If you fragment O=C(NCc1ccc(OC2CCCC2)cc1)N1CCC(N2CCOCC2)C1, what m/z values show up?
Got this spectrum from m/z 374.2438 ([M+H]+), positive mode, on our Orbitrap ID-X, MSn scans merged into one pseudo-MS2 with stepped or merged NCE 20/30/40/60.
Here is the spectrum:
moz=51.023 y=16 annotation=C4H3+
moz=53.039 y=5 annotation=C4H5+
moz=55.018 y=6 annotation=C3H3O+
moz=77.039 y=8 annotation=C6H5+
moz=79.054 y=7 annotation=C6H7+
moz=95.049 y=35 annotation=C6H7O+
moz=105.045 y=5 annotation=C6H5N2+
moz=107.049 y=100 annotation=C7H7O+
moz=155.081 y=3 annotation=C7H11N2O2+
moz=175.112 y=13 annotation=C12H15O+
moz=183.113 y=3 annotation=C9H15N2O2+
